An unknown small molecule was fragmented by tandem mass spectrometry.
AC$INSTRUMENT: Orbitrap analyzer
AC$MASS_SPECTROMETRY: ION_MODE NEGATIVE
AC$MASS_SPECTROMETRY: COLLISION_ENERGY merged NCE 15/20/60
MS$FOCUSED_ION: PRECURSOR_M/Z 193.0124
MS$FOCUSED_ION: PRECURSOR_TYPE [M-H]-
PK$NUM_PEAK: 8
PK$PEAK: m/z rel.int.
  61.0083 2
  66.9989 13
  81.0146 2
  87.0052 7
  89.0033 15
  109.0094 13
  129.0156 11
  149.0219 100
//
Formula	C7H5F3O3
Smiles	Cc1cc(C(=O)O)c(C(F)(F)F)o1
